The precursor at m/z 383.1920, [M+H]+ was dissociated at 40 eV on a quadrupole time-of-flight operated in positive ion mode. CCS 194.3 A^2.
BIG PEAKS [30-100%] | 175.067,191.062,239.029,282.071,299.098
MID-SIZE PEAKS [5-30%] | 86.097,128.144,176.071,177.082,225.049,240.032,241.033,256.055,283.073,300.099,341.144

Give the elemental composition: C18H27FN4O2S. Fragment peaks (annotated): 299.098 C12H16FN4O2S+; 282.071 C12H13FN3O2S+; 175.067 C10H8FN2+. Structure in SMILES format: Cc1cnn(-c2ccc(S(=O)(=O)NCCN(C(C)C)C(C)C)cc2F)c1.
